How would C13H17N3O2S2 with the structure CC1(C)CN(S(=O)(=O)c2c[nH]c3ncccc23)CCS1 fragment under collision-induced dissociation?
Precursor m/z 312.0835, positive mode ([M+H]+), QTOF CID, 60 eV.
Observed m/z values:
MZ 78.0344 INT 3.5; MZ 91.0420 INT 23.2; MZ 92.0495 INT 11.8; MZ 102.0363 INT 3.6 C4H8NS+; MZ 107.0611 INT 3.1; MZ 117.0450 INT 5.2 C7H5N2+; MZ 118.0530 INT 100.0 C7H6N2+; MZ 133.0402 INT 10.8; MZ 135.0556 INT 16.6
CCS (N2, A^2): 176.4
